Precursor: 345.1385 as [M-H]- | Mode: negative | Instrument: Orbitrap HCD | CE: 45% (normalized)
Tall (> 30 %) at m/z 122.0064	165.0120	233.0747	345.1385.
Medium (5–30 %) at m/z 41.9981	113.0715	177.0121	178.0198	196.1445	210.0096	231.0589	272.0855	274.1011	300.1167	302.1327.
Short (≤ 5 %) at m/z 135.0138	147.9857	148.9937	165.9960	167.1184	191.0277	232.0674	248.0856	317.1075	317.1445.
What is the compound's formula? C17H22N4O2S
Which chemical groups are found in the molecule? amide, tertiary amine, piperidine, pyrrolidine, thiophene
Structure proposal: c12ccsc1[nH]c(C(=O)N1CCC(N3CCCC3C(N)=O)CC1)c2
